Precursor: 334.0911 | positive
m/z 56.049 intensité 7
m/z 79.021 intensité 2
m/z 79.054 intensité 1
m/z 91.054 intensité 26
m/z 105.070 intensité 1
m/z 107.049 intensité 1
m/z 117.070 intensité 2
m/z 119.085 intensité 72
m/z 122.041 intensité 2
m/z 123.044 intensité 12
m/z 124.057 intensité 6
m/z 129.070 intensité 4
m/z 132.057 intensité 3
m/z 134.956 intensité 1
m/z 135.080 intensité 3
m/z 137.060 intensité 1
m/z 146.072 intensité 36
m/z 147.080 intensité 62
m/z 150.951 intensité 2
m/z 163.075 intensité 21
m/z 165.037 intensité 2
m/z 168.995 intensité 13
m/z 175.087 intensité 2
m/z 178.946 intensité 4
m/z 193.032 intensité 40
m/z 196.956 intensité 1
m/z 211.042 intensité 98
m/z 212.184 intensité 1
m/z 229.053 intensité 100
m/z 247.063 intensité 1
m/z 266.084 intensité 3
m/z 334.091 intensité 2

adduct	[M+H]+
neutral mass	333.0846
formula	C14H17F2NO4S
precursor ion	C14H18F2NO4S+
fragments	211.042 C10H11O3S+, 147.080 C10H11O+, 119.085 C9H11+
diagnostic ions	91.054 = benzyl/tropylium
groups	sulfonamide, benzene ring
smiles	CC1(C)Cc2cccc(S(=O)(=O)N3CC(OC(F)F)C3)c2O1
instrument	Orbitrap ID-X
collision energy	NCE 30
